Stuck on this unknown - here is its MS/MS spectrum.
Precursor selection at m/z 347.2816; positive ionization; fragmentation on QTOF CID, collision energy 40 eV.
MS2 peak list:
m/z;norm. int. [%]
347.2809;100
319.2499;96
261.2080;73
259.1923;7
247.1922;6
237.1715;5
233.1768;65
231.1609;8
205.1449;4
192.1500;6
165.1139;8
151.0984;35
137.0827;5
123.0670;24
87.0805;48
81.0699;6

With [M+H]+ as the ion type, we get M = 347.2816 - 1.0073 = 346.2743.
Even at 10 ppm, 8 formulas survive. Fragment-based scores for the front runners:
C17H35FN4O2 -0.2 ppm, 38%
C20H34N4O +3.1 ppm, 100%
C20H42S2 +4.4 ppm, 26%
C19H38O5 +6.9 ppm, 41%
C13H31FN10 +7.5 ppm, 48%
C20H34N4O is favoured by the fragmentation data (+3.1 ppm; RDBE 6).
Product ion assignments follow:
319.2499 C18H31N4O+, loss of ethylene (C2H4)
261.2080 C15H25N4+, loss of C5H10O
259.1923 C15H23N4+, loss of C5H12O
233.1768 C13H21N4+, loss of C7H14O
231.1609 C13H19N4+, loss of C7H16O
192.1500 C11H18N3+, loss of C9H17NO
165.1139 C8H13N4+, loss of C12H22O
151.0984 C7H11N4+, loss of C13H24O
87.0805 C5H11O+, loss of C15H24N4
Assigned: 6-[5-cyclobutyl-4-(2-methoxybutyl)-4H-1,2,4-triazol-3-yl]-9-methyl-6-azaspiro[3.5]nonane / C20H34N4O / O(C)C(CC)Cn1c(C2CCC2)nnc1N1CCC(C)C2(CCC2)C1
WARNING: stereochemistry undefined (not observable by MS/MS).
